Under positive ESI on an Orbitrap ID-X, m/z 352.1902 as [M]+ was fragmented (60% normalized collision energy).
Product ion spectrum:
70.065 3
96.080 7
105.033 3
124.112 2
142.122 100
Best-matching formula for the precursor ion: C22H26NO3+
Q: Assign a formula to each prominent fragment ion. 142.122 C8H16NO+; 96.080 C6H10N+
m/z 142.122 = C8H16NO+
Anyone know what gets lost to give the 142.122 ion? C14H10O2
Determine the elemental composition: C22H26NO3+
Class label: Diphenylmethanes
Present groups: ester, alcohol, quaternary ammonium, benzene ring, piperidine
Molecule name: clidinium
SMILES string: c1ccc(C(O)(C(=O)OC2C[N+]3(C)CCC2CC3)c2ccccc2)cc1
